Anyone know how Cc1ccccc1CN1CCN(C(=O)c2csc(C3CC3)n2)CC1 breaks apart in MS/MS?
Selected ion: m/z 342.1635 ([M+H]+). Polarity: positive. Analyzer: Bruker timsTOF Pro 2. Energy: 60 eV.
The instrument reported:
strong (>30%): 105.070 [C8H9+]
medium (5-30%): 77.039 [C6H5+] 79.055 [C6H7+] 103.055 [C8H7+] 152.017 [C7H6NOS+]
weak (<5%): 124.022 [C6H6NS+]
